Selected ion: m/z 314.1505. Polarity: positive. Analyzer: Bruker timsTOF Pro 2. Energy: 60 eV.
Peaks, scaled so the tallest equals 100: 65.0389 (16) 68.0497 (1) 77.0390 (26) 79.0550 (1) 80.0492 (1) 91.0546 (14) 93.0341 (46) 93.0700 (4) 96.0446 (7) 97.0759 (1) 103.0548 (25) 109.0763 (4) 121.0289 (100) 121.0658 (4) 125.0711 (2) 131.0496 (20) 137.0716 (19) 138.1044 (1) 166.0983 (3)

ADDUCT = [M+H]+
NEUTRAL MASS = 313.1426
PRECURSOR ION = C17H20N3O3+
FRAGMENTS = 137.0716 C7H9N2O+, 131.0496 C9H7O+, 121.0289 C7H5O2+, 103.0548 C8H7+, 93.0341 C6H5O+, 91.0546 C7H7+, 77.0390 C6H5+, 65.0389 C5H5+
DIAGNOSTIC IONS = 77.0390 = phenyl
FORMULA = C17H19N3O3
RDBE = 10
GROUPS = amide; benzene ring; pyrimidine
SMILES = CCOc1ccccc1C(=O)N1CCc2c(ncn(C)c2=O)C1
NAME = 7-(2-ethoxybenzoyl)-3-methyl-3H,4H,5H,6H,7H,8H-pyrido[3,4-d]pyrimidin-4-one
